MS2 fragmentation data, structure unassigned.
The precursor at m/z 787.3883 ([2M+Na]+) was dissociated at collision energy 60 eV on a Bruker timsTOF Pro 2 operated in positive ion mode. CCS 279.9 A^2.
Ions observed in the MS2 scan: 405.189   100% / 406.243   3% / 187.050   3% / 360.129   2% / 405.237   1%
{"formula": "C21H26N4O3", "smiles": "CNC(=O)c1ncoc1C1C2CC1N(C(=O)c1ccc(CCN(C)C)cc1)C2", "name": "5-(2-{4-[2-(dimethylamino)ethyl]benzoyl}-2-azabicyclo[2.1.1]hexan-5-yl)-N-methyl-1,3-oxazole-4-carboxamide"}
